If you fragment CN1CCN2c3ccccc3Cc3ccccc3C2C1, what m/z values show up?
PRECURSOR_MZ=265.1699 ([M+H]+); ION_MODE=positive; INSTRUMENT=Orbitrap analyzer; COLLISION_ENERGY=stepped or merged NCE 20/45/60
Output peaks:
42.034 = 3; 58.065 = 35; 70.065 = 6; 91.054 = 12; 106.065 = 3; 115.054 = 4; 117.070 = 3; 118.065 = 7; 120.080 = 3; 130.065 = 3; 144.080 = 2; 146.096 = 3; 161.107 = 3; 193.088 = 6; 206.096 = 2; 208.112 = 17; 222.128 = 3; 263.154 = 4; 265.169 = 100.
